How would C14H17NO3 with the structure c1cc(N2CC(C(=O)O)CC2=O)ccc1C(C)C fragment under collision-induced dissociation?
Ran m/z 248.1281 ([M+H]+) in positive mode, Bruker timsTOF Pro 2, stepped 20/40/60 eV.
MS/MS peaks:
<mz>77.0391 79.0545 104.0493 106.0654 130.0659 132.0809 133.0884 148.1127 160.0760 188.0712 206.0819 248.1288</mz>
<RelativeIntensity>16.7 6.7 2.4 100.0 2.2 5.8 5.1 17.4 8.4 3.6 85.8 44.1</RelativeIntensity>
<ion>"C6H5+" "C6H7+" "C7H6N+" "C7H8N+" "C9H8N+" "C9H10N+" "C9H11N+" "C10H14N+" "C10H10NO+" "C11H10NO2+" "C11H12NO3+" "C14H18NO3+"</ion>
Ion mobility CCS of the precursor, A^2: 160.3
